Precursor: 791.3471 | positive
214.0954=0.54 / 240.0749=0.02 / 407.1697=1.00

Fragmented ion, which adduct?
[2M+Na]+
What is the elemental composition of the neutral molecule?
C20H24N4O4
Key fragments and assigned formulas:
214.0954 C10H13N3NaO+
Detected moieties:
ester; amide; methoxy; urea; benzene ring
Structure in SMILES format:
CCc1[nH]c(C(=O)Nc2cccc(N3CCCNC3=O)c2)c(C)c1C(=O)OC
Title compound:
methyl 2-ethyl-4-methyl-5-{[3-(2-oxo-1,3-diazinan-1-yl)phenyl]carbamoyl}-1H-pyrrole-3-carboxylate
Instrument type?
Bruker timsTOF Pro 2
CE:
20/40/60 eV combined
Collision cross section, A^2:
278.7
